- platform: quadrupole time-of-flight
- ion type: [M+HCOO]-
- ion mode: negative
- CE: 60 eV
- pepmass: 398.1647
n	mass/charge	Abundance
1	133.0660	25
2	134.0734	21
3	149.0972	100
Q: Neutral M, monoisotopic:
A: 353.1661
Q: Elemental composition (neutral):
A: C18H27NO4S
Q: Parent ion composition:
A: C19H28NO6S-
Q: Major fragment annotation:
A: 149.0972 C10H13O-, 134.0734 C9H10O-, 133.0660 C9H9O-
Q: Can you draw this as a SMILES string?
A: C1CC(C(=O)NCCOc2cccc(C(C)(C)C)c2)CCS1(=O)=O
